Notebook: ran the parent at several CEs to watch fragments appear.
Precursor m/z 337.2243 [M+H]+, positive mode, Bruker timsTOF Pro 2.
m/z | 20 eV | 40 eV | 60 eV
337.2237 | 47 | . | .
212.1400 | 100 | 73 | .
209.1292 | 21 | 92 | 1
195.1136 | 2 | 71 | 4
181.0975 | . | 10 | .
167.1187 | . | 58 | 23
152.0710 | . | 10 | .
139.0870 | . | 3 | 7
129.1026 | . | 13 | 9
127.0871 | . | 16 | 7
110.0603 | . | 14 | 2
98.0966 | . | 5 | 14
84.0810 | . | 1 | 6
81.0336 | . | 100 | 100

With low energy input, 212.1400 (C10H18N3O2+) is the prominent product ion; with high energy input, 81.0336 (C5H5O+) is.
From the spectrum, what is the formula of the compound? C17H28N4O3. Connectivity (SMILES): CCN(Cc1ccoc1)C(=O)NCCCN1CCCC(C(N)=O)C1.
